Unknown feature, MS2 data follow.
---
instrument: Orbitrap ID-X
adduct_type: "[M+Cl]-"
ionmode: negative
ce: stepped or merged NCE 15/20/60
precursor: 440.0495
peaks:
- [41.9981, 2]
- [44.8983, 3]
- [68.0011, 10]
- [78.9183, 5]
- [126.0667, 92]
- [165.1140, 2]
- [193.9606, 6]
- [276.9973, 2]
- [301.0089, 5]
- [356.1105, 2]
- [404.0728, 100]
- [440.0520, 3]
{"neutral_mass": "405.0800", "precursor_ion": "C17H20BrClN5O2-", "fragments": "404.0728 C17H19BrN5O2-, 301.0089 C13H10BrN4-, 193.9606 C8H5BrN-, 126.0667 C5H8N3O-, 78.9183 Br-, 68.0011 C2N2O-", "neutral_losses": "ClH (hydrogen chloride) to 404.0728", "formula": "C17H20BrN5O2", "rdbe": "10", "groups": "amide, tertiary amine, benzene ring, indole, aryl bromide", "smiles": "CN(C)Cc1nc(C(C)(C)NC(=O)c2cc3ccc(Br)cc3[nH]2)no1", "name": "6-bromo-N-(2-{5-[(dimethylamino)methyl]-1,2,4-oxadiazol-3-yl}propan-2-yl)-1H-indole-2-carboxamide"}
